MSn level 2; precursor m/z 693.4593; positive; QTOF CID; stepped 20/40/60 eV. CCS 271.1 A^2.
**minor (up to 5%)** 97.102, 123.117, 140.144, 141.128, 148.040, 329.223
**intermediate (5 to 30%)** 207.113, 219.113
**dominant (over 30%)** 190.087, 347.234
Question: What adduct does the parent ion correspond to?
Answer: [2M+H]+
Question: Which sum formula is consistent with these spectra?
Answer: C20H30N2O3
Question: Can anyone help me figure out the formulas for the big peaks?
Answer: 347.234 C20H31N2O3+; 219.113 C12H15N2O2+; 207.113 C11H15N2O2+; 190.087 C11H12NO2+
Question: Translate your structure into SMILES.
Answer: CC(C)NC(=O)c1ccc(C(=O)NCC2CCOC2C(C)(C)C)cc1
Question: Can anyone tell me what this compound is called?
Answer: N1-{[(2S,3R)-2-tert-butyloxolan-3-yl]methyl}-N4-(propan-2-yl)benzene-1,4-dicarboxamide
